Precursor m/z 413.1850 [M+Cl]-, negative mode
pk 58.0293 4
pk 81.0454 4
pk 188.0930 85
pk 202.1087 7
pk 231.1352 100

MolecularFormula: C21H26N6O. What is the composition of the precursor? C21H26ClN6O-. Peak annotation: 231.1352 C11H15N6-; 202.1087 C10H12N5-; 188.0930 C9H10N5-; 81.0454 C4H5N2-; 58.0293 C2H4NO-. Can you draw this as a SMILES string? n1c(-n2ccnc2C)cc(NCCNC(=O)CCCc2ccccc2)nc1C. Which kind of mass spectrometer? Orbitrap ID-X. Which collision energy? 60% (normalized).
